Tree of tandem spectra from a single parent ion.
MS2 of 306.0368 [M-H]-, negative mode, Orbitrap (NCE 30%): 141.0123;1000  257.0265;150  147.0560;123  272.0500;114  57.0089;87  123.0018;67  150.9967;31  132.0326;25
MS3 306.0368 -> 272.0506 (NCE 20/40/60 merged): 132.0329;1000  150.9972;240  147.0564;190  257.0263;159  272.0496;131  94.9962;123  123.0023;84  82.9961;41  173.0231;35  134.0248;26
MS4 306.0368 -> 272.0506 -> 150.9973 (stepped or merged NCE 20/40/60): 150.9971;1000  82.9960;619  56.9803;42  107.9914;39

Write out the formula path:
C13H12N3O2S2- -(H2S)-> C13H10N3O2S-
Formula	C13H13N3O2S2
Smiles	c1ccsc1C(=O)NNC(=S)Nc1ccc(OC)cc1
Name	1-(4-methoxyphenyl)-3-(thiophene-2-carbonylamino)thiourea
